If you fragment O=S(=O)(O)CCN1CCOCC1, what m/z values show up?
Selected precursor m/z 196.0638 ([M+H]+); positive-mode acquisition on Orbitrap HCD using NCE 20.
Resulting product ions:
|MZ|Abund %|
|---|---|
|100.0754|11|
|114.0911|4|
|152.0375|2|
|196.0640|100|
